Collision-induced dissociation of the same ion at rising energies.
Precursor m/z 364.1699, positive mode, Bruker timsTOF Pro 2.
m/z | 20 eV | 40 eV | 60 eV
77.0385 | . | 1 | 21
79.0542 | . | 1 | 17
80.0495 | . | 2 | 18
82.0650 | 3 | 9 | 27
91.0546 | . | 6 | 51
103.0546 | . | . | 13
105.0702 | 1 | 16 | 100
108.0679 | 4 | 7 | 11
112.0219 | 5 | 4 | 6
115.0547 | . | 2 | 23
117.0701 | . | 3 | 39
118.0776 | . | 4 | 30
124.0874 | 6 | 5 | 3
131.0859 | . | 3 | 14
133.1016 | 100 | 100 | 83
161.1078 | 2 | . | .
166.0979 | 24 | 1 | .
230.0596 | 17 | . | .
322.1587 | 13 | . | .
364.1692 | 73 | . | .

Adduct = [M+H]+
Formula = C18H25N3O3S
Name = 4-(5-methyl-1,2,4-oxadiazol-3-yl)-1-(2,3,5,6-tetramethylbenzenesulfonyl)piperidine
Smiles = c1(C)cc(C)c(C)c(S(=O)(=O)N2CCC(c3noc(C)n3)CC2)c1C
